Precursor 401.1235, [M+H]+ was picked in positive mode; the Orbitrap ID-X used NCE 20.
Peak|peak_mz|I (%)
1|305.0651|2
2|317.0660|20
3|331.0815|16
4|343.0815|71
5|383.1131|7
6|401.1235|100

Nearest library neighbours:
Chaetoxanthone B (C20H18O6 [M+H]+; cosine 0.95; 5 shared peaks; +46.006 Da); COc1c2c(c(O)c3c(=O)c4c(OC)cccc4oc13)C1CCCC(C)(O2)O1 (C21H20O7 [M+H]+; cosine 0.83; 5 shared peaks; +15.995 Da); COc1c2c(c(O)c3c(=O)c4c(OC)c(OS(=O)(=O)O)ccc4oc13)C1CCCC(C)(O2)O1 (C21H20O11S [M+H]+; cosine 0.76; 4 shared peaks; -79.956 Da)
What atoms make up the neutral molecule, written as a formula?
C21H20O8
Which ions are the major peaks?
383.1131 C21H19O7+, 343.0815 C18H15O7+, 331.0815 C17H15O7+, 317.0660 C16H13O7+
What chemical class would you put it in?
1-benzopyrans
Output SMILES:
c1(OC)c(O)ccc2oc3c(OC)c4c(c(O)c3c(=O)c12)C1CCCC(C)(O4)O1
